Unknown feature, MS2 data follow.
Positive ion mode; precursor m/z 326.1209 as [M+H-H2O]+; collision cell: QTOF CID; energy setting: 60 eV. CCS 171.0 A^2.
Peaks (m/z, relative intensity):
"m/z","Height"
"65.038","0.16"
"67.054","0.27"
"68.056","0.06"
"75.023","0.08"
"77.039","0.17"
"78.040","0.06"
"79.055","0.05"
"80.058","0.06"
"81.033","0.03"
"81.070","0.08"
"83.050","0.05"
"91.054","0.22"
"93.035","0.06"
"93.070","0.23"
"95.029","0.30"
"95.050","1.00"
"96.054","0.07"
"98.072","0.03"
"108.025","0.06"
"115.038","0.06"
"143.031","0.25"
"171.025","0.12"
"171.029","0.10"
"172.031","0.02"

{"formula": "C16H19F2NO5", "rdbe": "7", "smiles": "Fc1c(OC)ccc(F)c1C(=O)NCC(C(=O)O)C1CCOCC1"}
